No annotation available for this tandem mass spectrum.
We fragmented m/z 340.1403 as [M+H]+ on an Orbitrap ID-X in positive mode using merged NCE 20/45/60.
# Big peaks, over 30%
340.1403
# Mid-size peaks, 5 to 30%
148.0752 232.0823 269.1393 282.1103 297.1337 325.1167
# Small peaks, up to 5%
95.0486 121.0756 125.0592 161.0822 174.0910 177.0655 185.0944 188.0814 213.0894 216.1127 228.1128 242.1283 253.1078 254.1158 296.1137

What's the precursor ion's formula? C17H18N5O3+
Predicted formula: C17H17N5O3
How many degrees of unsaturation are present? 12
Structure, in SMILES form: Cc1c(C)n2c3c(=O)[nH]c(=O)n(C)c3nc2n1-c1cccc(OC)c1
